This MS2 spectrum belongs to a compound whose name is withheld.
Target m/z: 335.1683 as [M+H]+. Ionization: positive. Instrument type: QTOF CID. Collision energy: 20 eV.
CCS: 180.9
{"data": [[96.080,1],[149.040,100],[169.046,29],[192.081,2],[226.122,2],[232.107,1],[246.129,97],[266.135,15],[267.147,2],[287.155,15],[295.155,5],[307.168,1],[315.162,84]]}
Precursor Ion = C17H21F2N4O+
Fragments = 315.162 C17H20FN4O+, 246.129 C15H17FNO+, 149.040 C9H6FO+
Neutral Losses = FH (hydrogen fluoride) to 315.162
Formula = C17H20F2N4O
Smiles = CC(F)(F)c1ccc(C(=O)N2CCCC(Cn3ccnn3)C2)cc1
